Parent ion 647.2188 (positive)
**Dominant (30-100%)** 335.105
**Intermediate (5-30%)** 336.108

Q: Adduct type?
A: [2M+Na]+
Q: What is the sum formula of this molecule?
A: C14H20N2O4S
Q: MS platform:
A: Bruker timsTOF Pro 2
Q: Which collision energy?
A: 20 eV
Q: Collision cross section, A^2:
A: 244.7
